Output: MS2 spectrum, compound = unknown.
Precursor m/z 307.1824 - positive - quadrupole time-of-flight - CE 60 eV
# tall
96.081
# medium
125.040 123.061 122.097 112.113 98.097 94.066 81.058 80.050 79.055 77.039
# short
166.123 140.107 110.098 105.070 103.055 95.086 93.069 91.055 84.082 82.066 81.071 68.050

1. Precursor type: [M+H]+
2. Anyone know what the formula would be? C17H23FN2O2
3. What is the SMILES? C(=O)(CC1CCCNCC1)N1CCOc2cc(F)ccc2C1
